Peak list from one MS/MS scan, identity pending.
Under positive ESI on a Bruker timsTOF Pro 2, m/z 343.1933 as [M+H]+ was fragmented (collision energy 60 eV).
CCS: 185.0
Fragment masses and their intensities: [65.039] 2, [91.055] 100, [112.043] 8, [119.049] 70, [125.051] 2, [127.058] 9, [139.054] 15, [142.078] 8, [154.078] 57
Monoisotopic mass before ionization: 342.1856. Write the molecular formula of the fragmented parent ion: C19H24FN4O+. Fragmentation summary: 154.078 C7H9FN3+; 142.078 C6H9FN3+; 119.049 C8H7O+; 112.043 C5H5FN2+; 91.055 C7H7+. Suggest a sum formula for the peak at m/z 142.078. C6H9FN3+. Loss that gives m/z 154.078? C12H15NO. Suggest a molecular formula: C19H23FN4O. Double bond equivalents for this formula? 10. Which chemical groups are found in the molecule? amide, aniline nitrogen, benzene ring, piperidine, pyrimidine, aryl fluoride. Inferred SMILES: CCc1ncnc(N2CCC(NC(=O)c3ccccc3C)CC2)c1F.
